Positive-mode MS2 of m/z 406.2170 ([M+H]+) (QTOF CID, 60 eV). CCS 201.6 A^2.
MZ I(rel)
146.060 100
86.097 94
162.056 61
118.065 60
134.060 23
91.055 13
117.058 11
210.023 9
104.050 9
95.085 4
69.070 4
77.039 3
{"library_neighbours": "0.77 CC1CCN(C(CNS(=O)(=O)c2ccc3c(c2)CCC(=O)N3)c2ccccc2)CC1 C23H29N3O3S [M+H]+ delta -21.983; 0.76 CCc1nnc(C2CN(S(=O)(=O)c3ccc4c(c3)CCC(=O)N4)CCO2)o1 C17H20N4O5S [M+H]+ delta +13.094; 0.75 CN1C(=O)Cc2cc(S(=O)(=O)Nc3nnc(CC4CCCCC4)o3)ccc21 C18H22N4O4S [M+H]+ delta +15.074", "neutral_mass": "405.2086", "formula": "C21H31N3O3S", "fragments": "210.023 C9H8NO3S+; 146.060 C9H8NO+; 134.060 C8H8NO+; 118.065 C8H8N+; 117.058 C8H7N+; 104.050 C7H6N+; 91.055 C7H7+; 86.097 C5H12N+", "smiles": "O=C1CCc2cc(S(=O)(=O)NCC3(N4CCCCC4)CCCCC3)ccc2N1"}
